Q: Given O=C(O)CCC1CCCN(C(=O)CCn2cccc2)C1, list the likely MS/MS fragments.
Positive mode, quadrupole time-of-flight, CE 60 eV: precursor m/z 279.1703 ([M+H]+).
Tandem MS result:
77.039:10[C6H5+] 78.035:7[C5H4N+] 79.055:17[C6H7+] 80.050:100[C5H6N+] 81.071:17[C6H9+] 93.070:8[C7H9+] 95.086:17[C7H11+] 96.081:90[C6H10N+]
Collision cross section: 161.1
